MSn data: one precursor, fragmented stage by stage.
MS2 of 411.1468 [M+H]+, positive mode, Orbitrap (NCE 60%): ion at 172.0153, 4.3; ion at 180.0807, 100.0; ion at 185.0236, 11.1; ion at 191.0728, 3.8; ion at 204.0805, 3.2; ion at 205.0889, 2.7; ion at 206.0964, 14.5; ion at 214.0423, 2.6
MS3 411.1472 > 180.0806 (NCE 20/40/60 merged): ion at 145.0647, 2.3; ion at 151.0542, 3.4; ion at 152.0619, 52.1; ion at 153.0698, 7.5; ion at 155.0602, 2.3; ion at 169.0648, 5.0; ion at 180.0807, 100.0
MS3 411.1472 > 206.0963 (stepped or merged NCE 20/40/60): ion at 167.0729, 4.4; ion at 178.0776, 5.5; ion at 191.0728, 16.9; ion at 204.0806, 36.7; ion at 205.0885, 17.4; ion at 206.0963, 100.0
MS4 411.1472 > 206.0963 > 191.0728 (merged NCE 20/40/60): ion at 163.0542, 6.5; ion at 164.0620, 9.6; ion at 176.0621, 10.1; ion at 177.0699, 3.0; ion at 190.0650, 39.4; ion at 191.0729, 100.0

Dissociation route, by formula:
C23H24ClN2O3+ -(C10H14ClNO3)-> C13H10N+
C23H24ClN2O3+ -(C8H12ClNO3)-> C15H12N+ -(CH3)-> C14H9N+
Q: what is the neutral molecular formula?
C23H23ClN2O3
Any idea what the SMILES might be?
COc1cc(NCC(O)Cn2c3ccccc3c3ccccc32)c(OC)cc1Cl
